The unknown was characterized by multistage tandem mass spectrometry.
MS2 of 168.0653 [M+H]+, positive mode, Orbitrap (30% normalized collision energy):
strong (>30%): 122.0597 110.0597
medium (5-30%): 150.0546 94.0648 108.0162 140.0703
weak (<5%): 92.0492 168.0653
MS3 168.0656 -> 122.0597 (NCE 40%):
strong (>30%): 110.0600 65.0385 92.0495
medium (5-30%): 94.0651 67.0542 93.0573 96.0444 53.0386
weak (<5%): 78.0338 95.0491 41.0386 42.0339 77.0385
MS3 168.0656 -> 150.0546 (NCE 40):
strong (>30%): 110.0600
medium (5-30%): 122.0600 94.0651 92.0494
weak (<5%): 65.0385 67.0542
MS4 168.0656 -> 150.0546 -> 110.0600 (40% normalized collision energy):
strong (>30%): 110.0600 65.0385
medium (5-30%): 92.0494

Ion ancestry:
C8H10NO3+ -(CH2O2)-> C7H8NO+
C8H10NO3+ -(H2O)-> C8H8NO2+ -(C2O)-> C6H8NO+
Question: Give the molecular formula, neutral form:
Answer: C8H9NO3
Question: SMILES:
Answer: Cc1cccn(CC(=O)O)c1=O
